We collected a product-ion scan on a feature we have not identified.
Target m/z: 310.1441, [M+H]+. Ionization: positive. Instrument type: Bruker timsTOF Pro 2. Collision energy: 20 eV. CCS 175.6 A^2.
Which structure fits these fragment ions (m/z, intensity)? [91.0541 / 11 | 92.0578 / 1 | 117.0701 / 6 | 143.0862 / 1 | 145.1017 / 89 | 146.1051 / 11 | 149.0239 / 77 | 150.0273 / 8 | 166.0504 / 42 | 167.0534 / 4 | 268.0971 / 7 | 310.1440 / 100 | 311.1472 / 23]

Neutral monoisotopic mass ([M+H]+): 310.1441 - 1.0073 = 309.1368 Da
We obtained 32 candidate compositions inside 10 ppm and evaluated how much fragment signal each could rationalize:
C10H21FN5O3P +0.7 ppm, 70%
C19H19NO3 +1.1 ppm, 83%
C12H19N7OS -1.2 ppm, 83%
C16H20FNO4 -2.6 ppm, 80%
C16H23NO3S -9.8 ppm, 80%
Parsimony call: C19H19NO3 (+1.1 ppm, RDBE 11) beats C12H19N7OS, which covers the fragments equally but needs more heteroatom kinds.
Interpreting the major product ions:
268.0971 C16H14NO3+, loss of C3H6
166.0504 C8H8NO3+, loss of C11H12
149.0239 C8H5O3+, loss of C11H15N
145.1017 C11H13+, loss of C8H7NO3
117.0701 C9H9+, loss of C10H11NO3
91.0541 C7H7+, loss of C12H13NO3; benzyl/tropylium
Q: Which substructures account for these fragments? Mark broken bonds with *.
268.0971 *C(Cc1ccccc1)NC(=O)c1ccc(C(=O)O)cc1
166.0504 *NC(=O)c1ccc(C(=O)O)cc1
149.0239 *C(=O)c1ccc(C(=O)O)cc1
145.1017 *C(Cc1ccccc1)C1CC1
The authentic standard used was 4-[(1-cyclopropyl-2-phenylethyl)carbamoyl]benzoic acid, C19H19NO3, SMILES O=C(O)c1ccc(C(=O)NC(Cc2ccccc2)C2CC2)cc1.
